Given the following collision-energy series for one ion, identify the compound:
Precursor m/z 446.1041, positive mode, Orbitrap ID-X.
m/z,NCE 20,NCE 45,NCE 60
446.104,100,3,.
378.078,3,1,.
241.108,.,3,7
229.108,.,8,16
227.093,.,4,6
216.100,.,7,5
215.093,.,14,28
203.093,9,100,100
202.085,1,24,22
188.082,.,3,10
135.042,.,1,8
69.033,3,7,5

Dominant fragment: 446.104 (C20H21ClN5O3S+) at low energy, 203.093 (C10H11N4O+) at high energy.
Adduct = [M+H]+
Fragments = 229.108 C12H13N4O+; 215.093 C11H11N4O+; 203.093 C10H11N4O+
Formula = C20H20ClN5O3S
Smiles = O=S(=O)(c1cccc(Cl)c1)N1CCN(c2ccc(-c3noc(C4CC4)n3)cn2)CC1
